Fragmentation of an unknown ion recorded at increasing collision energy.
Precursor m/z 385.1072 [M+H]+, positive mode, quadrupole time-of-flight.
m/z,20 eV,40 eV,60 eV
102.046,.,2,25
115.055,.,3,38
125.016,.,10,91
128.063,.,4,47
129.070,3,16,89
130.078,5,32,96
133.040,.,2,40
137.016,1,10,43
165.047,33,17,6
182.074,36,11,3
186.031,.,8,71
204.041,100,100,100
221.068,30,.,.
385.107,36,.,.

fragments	221.068 C9H9N4O3+, 204.041 C9H6N3O3+, 186.031 C9H4N3O2+, 182.074 C10H13ClN+, 165.047 C10H10Cl+, 137.016 C8H6Cl+, 130.078 C10H10+, 129.070 C10H9+
formula	C19H17ClN4O3
smiles	Cc1cc(C(=O)NCC2(c3cccc(Cl)c3)CC2)nc2nc(O)[nH]c(=O)c12
